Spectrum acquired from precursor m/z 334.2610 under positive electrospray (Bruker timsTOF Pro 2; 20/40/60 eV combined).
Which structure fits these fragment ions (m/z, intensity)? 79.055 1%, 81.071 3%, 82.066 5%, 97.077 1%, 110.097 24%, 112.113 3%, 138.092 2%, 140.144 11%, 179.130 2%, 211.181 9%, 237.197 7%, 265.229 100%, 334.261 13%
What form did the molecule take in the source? [M+H]+. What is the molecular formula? C18H31N5O. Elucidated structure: CN(CC1CCCCC1)C(=O)CN1CCCC(n2ccnn2)CC1.
